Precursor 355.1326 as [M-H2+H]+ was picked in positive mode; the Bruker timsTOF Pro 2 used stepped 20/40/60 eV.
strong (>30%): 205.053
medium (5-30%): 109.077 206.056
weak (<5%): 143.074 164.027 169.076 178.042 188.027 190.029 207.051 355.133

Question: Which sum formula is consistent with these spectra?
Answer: C19H21ClN4O
Question: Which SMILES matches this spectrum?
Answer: Cc1n[nH]c(C)c1CCC(=O)N1CCn2c(cc3cc(Cl)ccc32)C1
